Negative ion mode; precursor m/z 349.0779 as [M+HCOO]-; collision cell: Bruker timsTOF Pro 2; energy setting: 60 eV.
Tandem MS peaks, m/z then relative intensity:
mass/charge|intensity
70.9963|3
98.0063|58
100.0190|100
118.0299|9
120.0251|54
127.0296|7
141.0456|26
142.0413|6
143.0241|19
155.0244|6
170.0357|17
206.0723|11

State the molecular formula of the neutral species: C14H13FN4OS
Tentative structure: Cc1csc(CNC(=O)NCc2ccc(C#N)cc2F)n1
